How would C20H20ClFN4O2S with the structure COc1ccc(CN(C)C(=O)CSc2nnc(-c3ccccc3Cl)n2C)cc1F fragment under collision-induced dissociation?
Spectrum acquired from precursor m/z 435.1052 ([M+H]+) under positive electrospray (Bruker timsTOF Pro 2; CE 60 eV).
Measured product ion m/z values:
Mz = [77.0389, 91.0549, 96.0377, 105.0342, 109.0456, 138.0114, 138.9953, 139.0563, 152.0266, 165.0221, 194.0498, 226.0199]
rel = [10.9, 2.1, 3.5, 10.0, 3.6, 10.9, 6.2, 100.0, 3.9, 5.2, 2.6, 2.2]
annotation = ["C6H5+", "", "C6H5F+", "", "C7H6F+", "", "", "C8H8FO+", "", "", "", "C9H9ClN3S+"]
CCS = 203.1
